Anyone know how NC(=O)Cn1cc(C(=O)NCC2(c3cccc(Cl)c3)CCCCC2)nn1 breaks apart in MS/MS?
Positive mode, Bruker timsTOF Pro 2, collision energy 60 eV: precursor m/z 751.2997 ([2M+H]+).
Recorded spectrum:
above 30% of base peak: 125.0356 / 125.0155. 5-30%: 139.0319 / 97.0406 / 348.1473 / 99.0560 / 95.0866 / 180.0221 / 82.0305. below 5%: 136.1122 / 126.0332.
